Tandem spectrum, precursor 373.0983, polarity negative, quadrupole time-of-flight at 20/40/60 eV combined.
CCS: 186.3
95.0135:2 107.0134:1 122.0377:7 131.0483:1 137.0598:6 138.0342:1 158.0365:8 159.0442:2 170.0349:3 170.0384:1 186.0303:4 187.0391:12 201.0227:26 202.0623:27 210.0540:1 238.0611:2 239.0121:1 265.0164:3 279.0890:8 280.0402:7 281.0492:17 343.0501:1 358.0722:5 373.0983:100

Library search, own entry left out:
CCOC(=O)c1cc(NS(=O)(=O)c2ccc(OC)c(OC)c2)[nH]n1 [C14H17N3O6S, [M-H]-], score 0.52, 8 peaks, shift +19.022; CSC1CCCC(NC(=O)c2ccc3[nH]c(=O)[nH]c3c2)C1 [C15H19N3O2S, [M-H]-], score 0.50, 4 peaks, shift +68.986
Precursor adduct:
[M-H]-
Neutral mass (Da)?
374.1049
Formulas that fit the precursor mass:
C17H24ClFN2S2 (+0.6 ppm), C17H18N4O4S (+1.9 ppm), C11H21Cl2F5N4 (-2.0 ppm), C12H22ClF2N4O3P (-8.1 ppm); 138 CHNOPSFCl formulas within 10 ppm
Elemental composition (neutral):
C17H18N4O4S
How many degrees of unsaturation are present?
11
Present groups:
methoxy, sulfonamide, benzene ring, pyridine, pyrazole
SMILES:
COc1ccc(S(=O)(=O)Nc2ccn(Cc3ccccn3)n2)cc1OC
